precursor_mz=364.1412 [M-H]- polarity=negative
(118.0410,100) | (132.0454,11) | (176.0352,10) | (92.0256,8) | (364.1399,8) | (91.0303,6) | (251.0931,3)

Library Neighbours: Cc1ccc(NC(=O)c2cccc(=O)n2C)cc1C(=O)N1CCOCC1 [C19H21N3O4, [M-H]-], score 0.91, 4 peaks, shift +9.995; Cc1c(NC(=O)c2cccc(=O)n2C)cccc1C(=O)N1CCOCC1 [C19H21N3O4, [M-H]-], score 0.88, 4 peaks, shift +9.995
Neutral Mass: 365.1488
Formula: C19H19N5O3
Fragments: 132.0454 C8H6NO-, 118.0410 C6H4N3-
Smiles: c1cc(NC(=O)c2cn3cccnc3n2)cc(C(=O)N2CCOCC2)c1C
Name: N-[4-methyl-3-(morpholine-4-carbonyl)phenyl]imidazo[1,2-a]pyrimidine-2-carboxamide
Instrument: Bruker timsTOF Pro 2
Collision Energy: 40 eV
Ccs: 197.9
